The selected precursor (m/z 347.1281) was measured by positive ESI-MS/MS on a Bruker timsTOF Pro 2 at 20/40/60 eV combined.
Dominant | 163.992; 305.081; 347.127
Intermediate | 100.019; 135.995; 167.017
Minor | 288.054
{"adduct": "[M+H]+", "formula": "C17H19ClN4O2", "name": "3-[(3aR,7aS)-2-oxo-1-(propan-2-yl)-octahydro-1H-imidazo[4,5-c]pyridine-5-carbonyl]-4-chlorobenzonitrile", "smiles": "CC(C)N1C(=O)NC2CN(C(=O)c3cc(C#N)ccc3Cl)CCC21"}
